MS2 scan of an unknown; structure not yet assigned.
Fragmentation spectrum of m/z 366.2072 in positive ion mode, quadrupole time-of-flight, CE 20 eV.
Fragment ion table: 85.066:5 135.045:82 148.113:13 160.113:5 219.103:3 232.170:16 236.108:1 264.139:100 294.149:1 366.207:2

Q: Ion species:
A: [M+H]+
Q: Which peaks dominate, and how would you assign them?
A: 264.139 C18H18NO+, 232.170 C15H22NO+, 135.045 C8H7O2+
Q: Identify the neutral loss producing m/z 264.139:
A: C5H10O2
Q: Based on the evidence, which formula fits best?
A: C23H27NO3
Q: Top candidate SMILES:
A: Cc1ccc2c(c1)N(C(=O)c1ccccc1COC1CCOCC1)CCC2
